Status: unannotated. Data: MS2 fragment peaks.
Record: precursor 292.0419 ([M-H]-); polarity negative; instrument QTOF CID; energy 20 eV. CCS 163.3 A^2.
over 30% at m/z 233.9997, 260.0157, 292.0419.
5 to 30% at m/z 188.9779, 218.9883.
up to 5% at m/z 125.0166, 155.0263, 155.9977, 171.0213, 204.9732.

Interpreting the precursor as [M-H]- gives M = 292.0419 + 1.0073, i.e. 293.0492 Da.
Accurate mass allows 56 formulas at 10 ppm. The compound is C11H16ClNO4S (+1.1 ppm, 4 rings plus double bonds).
Working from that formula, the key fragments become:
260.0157 C10H11ClNO3S-, loss of methanol (CH4O)
233.9997 C8H9ClNO3S-, loss of C3H6O
218.9883 C8H8ClO3S-, loss of C3H7NO
188.9779 C7H6ClO2S-, loss of C4H9NO2
155.0263 C8H8ClO-, loss of C3H7NO3S
We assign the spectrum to 5-chloro-N-(2-hydroxypropyl)-2-methoxy-4-methylbenzene-1-sulfonamide, formula C11H16ClNO4S, SMILES c1(C)cc(OC)c(S(=O)(=O)NCC(C)O)cc1Cl.
